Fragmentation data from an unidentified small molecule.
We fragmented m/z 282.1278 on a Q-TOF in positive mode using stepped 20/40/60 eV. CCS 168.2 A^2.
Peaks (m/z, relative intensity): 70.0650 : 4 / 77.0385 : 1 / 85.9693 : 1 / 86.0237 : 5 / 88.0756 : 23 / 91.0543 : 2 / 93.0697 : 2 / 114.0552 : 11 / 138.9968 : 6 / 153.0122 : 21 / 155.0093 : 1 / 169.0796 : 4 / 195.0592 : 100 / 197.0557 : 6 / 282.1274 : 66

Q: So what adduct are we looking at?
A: [M+H]+
Q: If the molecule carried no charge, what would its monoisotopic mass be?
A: 281.1198
Q: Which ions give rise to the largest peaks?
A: 195.0592 C9H11N2OS+; 153.0122 C6H5N2OS+; 138.9968 C5H3N2OS+; 114.0552 C5H8NO2+; 88.0756 C4H10NO+
Q: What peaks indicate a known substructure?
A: 70.0650 = pyrrolinium (proline/pyrrolidine immonium)
Q: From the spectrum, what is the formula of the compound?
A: C13H19N3O2S
Q: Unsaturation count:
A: 6
Q: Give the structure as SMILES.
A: CC1CCc2nc(NC(=O)N3CCC(O)C3)sc2C1
